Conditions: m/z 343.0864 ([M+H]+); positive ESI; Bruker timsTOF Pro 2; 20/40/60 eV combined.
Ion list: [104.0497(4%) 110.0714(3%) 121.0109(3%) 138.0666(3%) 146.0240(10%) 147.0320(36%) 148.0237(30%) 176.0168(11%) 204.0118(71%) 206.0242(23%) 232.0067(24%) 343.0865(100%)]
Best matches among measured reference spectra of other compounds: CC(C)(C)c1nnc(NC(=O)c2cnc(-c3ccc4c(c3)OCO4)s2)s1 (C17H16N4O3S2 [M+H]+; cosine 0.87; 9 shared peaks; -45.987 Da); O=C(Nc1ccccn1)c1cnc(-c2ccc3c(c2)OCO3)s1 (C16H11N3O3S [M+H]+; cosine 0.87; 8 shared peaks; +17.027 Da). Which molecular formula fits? C16H14N4O3S. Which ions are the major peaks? 232.0067 C11H6NO3S+, 204.0118 C10H6NO2S+, 176.0168 C9H6NOS+, 148.0237 C8H6NS+. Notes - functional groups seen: amide, benzene ring, pyrazole, thiazole. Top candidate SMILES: CCn1cc(NC(=O)c2cnc(-c3ccc4c(c3)OCO4)s2)cn1.
